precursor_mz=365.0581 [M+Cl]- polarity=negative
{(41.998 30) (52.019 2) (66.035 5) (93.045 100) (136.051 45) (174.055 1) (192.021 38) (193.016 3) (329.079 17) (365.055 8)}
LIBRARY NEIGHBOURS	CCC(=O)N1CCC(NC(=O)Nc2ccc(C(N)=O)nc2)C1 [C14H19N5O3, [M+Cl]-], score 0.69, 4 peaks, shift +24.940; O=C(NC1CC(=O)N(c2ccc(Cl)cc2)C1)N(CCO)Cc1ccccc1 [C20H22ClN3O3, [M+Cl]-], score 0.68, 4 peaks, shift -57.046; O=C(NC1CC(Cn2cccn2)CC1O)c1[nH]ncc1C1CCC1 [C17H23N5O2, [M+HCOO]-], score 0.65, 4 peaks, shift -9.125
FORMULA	C16H15ClN4O2
FRAGMENTS	192.021 C10H7ClNO-, 93.045 C5H5N2-, 66.035 C4H4N-, 41.998 CNO-
DIAGNOSTIC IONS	41.998 = cyanate
GROUPS	lactam; urea; benzene ring; pyridine; aryl chloride
SMILES	O=C(Nc1cccnc1)NC1CC(=O)N(c2ccc(Cl)cc2)C1
INSTRUMENT	Orbitrap ID-X, MSn scans merged into one pseudo-MS2
COLLISION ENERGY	stepped or merged NCE 15/20/40/60
